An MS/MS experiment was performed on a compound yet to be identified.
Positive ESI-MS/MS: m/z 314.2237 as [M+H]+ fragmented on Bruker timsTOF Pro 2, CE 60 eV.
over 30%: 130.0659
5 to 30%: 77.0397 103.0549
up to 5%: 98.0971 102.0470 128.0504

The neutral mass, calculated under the [M+H]+ assumption, is 314.2237 - 1.0073 = 313.2164 Da.
10 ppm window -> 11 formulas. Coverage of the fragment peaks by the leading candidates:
C16H28FN3O2 -0.4 ppm, 9%
C17H32NO2P -2.1 ppm, 9%
C19H27N3O +3.2 ppm, 100%
C12H24FN9 +8.2 ppm, 19%
Scoring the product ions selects C19H27N3O (mass error +3.2 ppm, RDBE 8).
Working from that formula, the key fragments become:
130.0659 C9H8N+, loss of C10H20N2O
77.0397 C6H5+, loss of C13H23N3O; phenyl
The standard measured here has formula C19H27N3O and structure c1c[nH]c2cccc(CNC3CCN(CC4CCOC4)CC3)c12.
